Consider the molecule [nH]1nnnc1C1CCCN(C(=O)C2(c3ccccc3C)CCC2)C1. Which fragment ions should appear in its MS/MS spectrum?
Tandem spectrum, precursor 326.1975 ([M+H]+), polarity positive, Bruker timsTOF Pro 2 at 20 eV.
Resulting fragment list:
{"ions": [[117.0707, 10, "C9H9+"], [145.1019, 100, "C11H13+"], [154.1095, 9, "C6H12N5+"], [326.1982, 27, "C18H24N5O+"]]}
CCS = 173.7
